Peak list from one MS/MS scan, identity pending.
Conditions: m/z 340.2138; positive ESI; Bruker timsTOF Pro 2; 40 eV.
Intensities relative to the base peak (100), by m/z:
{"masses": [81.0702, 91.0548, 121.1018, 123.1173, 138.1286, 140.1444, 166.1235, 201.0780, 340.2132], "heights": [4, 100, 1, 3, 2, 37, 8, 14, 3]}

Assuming [M+H]+, what neutral mass results? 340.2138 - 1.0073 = 339.2065 Da.
Taking C19H25N5O from the 22 candidates at 10 ppm (+1.8 ppm error, RDBE 10).
How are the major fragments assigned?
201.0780 C10H9N4O+, loss of C9H17N
166.1235 C10H16NO+, loss of C9H10N4
140.1444 C9H18N+, loss of C10H8N4O
91.0548 C7H7+, loss of C12H19N5O; benzyl/tropylium
81.0702 C6H9+, loss of C13H17N5O
Solution: N-(1-benzyl-1H-1,2,4-triazol-3-yl)-decahydroisoquinoline-2-carboxamide (C19H25N5O), SMILES O=C(Nc1ncn(Cc2ccccc2)n1)N1CCC2CCCCC2C1.
